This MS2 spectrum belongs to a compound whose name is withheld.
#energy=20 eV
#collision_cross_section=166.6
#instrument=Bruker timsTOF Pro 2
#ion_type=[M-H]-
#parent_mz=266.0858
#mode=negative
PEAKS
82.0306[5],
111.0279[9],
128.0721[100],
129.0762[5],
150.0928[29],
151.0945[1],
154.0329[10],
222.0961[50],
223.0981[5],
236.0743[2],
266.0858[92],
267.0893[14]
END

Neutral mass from [M-H]-: 266.0858 + 1.0073 = 267.0931 Da.
Candidate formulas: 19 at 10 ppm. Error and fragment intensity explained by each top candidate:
C13H17NO3S +0.6 ppm, 89%
C7H18N5O2PS +4.5 ppm, 89%
C10H15F2NO5 +4.7 ppm, 86%
Candidate C13H17NO3S preferred (+0.6 ppm, RDBE 6); candidates such as C7H18N5O2PS achieve the same coverage only with more heteroatom kinds.
How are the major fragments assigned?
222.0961 C12H16NOS-, loss of carbon dioxide (CO2)
154.0329 C7H8NOS-, loss of C6H8O2
150.0928 C9H12NO-, loss of C4H4O2S
128.0721 C6H10NO2-, loss of C7H6OS
111.0279 C6H7S-, loss of C7H9NO3
82.0306 C4H4NO-, loss of C9H12O2S
Which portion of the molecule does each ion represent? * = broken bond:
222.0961 *C1(C)CCN(C(=O)CCc2cccs2)C1
154.0329 *N(*)C(=O)CCc1cccs1
128.0721 *N1CCC(C)(C(=O)O)C1
111.0279 *CCc1cccs1
Answer: C13H17NO3S, CC1(C(=O)O)CCN(C(=O)CCc2cccs2)C1
